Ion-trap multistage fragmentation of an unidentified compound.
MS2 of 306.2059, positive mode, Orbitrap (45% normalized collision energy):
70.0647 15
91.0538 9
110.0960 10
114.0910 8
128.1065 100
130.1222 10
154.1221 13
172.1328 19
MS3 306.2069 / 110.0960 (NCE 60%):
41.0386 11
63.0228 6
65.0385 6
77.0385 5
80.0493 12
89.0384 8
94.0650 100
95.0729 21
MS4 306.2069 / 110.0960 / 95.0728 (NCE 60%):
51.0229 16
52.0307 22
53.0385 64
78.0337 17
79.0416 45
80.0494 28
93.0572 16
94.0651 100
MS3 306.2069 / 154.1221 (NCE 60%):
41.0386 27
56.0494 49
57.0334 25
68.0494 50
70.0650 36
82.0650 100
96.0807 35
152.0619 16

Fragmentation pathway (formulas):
C18H28NO3+, minus C11H16O3 gives C7H12N+, minus CH3 gives C6H9N+
C18H28NO3+, minus C9H12O2 gives C9H16NO+
Question: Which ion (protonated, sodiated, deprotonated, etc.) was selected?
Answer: [M+H]+
Question: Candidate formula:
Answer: C18H27NO3
Question: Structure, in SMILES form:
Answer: C=CCc1ccccc1OCC(O)CN1CC(C)OC(C)C1
